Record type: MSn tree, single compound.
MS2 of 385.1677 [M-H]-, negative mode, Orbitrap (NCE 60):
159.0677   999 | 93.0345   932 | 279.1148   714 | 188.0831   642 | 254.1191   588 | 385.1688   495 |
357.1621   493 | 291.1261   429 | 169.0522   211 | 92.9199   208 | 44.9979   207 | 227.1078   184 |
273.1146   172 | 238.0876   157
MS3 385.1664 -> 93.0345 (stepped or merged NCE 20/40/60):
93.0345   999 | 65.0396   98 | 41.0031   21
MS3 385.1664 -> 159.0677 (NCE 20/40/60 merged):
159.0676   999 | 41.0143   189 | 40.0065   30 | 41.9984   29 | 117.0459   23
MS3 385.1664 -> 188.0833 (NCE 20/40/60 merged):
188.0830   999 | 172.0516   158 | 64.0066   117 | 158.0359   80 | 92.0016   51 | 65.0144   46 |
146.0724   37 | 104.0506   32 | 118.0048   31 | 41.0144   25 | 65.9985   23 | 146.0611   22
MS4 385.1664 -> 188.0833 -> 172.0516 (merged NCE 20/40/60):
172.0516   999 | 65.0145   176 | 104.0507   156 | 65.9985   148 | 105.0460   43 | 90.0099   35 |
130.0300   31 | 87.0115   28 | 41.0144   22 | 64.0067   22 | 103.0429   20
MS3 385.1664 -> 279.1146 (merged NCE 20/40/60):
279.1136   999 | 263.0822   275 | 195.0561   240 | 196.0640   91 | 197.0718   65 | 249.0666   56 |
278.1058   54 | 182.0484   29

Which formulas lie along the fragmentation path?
C23H21N4O2- -(C17H16N4O)-> C6H5O-
C23H21N4O2- -(C15H14O2)-> C8H7N4-
C23H21N4O2- -(C13H11NO)-> C10H10N3O- -(CH4)-> C9H6N3O-
C23H21N4O2- -(C6H6N2)-> C17H15N2O2-
FORMULA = C23H22N4O2
SMILES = CC1(C)CC(=O)C2=C(C1)Nc1nc(-c3ccccc3)nn1C2c1cccc(O)c1
